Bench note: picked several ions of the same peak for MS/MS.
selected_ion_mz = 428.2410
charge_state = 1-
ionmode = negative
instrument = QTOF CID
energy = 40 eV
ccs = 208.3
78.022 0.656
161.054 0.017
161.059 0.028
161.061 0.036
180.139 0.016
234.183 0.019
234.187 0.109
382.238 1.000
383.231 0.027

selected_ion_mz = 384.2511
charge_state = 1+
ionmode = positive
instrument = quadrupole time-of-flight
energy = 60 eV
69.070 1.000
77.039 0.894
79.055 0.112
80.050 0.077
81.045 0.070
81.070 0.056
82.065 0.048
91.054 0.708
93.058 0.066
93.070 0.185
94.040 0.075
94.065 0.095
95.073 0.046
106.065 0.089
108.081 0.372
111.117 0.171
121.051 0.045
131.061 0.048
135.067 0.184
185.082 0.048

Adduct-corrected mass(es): 383.2428 from 428.2410 as [M+HCOO]-, 383.2438 from 384.2511 as [M+H]+.
1. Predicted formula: C20H29N7O
2. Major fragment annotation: from the [M+H]+ precursor, 108.081 C7H10N+, 93.070 C7H9+, 91.054 C7H7+, 77.039 C6H5+, 69.070 C5H9+
3. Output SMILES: CC1(C(=O)NC2CC3(C2)CC(Nc2ccc4nnnn4n2)C3)CCCCCC1
